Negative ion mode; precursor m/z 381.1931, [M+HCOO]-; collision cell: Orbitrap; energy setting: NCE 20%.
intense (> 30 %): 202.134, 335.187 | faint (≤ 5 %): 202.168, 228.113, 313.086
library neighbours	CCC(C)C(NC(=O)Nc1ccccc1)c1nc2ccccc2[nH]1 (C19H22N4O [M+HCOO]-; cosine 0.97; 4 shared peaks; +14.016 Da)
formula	C20H24N4O
precursor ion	C21H25N4O3-
neutral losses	CH2O2 (formic acid from the adduct) to 335.187
groups	urea, benzene ring, imidazole
smiles	CCC(C)C(NC(=O)NCc1ccccc1)c1nc2ccccc2[nH]1
